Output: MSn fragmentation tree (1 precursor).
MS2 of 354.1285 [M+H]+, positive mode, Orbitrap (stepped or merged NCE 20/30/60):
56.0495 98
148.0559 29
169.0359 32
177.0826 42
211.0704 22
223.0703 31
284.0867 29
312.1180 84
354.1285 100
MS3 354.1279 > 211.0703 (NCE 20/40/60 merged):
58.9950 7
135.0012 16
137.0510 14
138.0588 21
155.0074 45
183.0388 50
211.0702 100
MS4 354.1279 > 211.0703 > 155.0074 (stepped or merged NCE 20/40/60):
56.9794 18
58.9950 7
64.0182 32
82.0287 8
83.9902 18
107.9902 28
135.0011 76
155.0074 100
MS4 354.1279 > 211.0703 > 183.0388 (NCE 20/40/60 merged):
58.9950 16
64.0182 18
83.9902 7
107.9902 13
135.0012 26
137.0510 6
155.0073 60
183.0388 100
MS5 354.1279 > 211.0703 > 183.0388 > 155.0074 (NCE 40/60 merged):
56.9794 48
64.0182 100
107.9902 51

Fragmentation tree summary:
C16H21FN3O3S+ -(C6H9NO3)-> C10H12FN2S+ -(C4H8)-> C6H4FN2S+
C16H21FN3O3S+ -(C6H9NO3)-> C10H12FN2S+ -(C2H4)-> C8H8FN2S+ -(C2H4)-> C6H4FN2S+
Formula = C16H20FN3O3S
Class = Organoheterocyclic compounds > Thiazinanes > Thiomorpholines
Smiles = CC(=O)NCC1CN(c2ccc(N3CCSCC3)c(F)c2)C(=O)O1
Name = Sutezolid
